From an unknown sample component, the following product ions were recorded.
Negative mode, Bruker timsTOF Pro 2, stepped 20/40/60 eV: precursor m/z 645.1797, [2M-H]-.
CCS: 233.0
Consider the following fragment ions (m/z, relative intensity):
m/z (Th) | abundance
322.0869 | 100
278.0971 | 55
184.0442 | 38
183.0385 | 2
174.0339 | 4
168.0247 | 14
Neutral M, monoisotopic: 323.0940. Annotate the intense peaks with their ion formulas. 322.0869 C14H16N3O4S-, 278.0971 C13H16N3O2S-, 184.0442 C8H10NO2S-, 174.0339 C5H8N3O2S-. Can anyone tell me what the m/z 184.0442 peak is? C8H10NO2S-. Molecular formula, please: C14H17N3O4S. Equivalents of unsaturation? 8. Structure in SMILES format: CCc1ccc(S(=O)(=O)NCc2cnn(C)c2)cc1C(=O)O.
